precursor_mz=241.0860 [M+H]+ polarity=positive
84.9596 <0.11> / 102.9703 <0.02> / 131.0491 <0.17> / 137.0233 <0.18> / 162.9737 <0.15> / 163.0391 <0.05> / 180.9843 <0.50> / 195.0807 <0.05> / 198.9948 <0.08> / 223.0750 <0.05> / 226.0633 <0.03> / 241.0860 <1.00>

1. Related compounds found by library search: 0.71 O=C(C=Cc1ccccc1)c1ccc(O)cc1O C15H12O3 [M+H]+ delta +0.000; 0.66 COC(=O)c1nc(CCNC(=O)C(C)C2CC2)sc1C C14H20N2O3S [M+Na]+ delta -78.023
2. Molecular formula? C15H12O3
3. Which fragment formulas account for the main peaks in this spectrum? 195.0807 C14H11O+, 137.0233 C7H5O3+, 131.0491 C9H7O+
4. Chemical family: Flavonoids
5. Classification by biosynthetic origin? Shikimates and Phenylpropanoids > Flavonoids > Flavanones
6. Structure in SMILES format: O=C1CC(c2ccccc2)Oc2cc(O)ccc21
7. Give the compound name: 7-hydroxyflavanone
8. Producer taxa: Virola surinamensis, Zuccagnia punctata, Muntingia calabura, Dalbergia cochinchinensis and 1 more
9. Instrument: Orbitrap ID-X
10. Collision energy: NCE 20
